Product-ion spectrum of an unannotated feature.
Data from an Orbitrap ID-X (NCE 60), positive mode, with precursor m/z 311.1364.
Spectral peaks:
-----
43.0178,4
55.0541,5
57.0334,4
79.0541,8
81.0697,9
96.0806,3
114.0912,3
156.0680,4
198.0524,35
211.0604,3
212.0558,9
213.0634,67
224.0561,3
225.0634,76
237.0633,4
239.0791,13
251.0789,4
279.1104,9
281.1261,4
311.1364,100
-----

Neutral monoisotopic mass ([M+H]+): 311.1364 - 1.0073 = 310.1291 Da
Elemental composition C16H17F3N2O (-0.6 ppm, RDBE 8), picked from 18 formulas within 5 ppm.
Assigned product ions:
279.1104 C15H14F3N2+, loss of CH4O
239.0791 C12H10F3N2+, loss of C4H8O
225.0634 C11H8F3N2+, loss of C5H10O
213.0634 C10H8F3N2+, loss of C6H10O
212.0558 C10H7F3N2+, loss of C6H11O
198.0524 C10H7F3N+, loss of C6H11NO
81.0697 C6H9+, loss of C10H9F3N2O
79.0541 C6H7+, loss of C10H11F3N2O
55.0541 C4H7+, loss of C12H11F3N2O
Compound: OCC1CCCN(c2ccnc3cc(C(F)(F)F)ccc23)C1; Formula: C16H17F3N2O
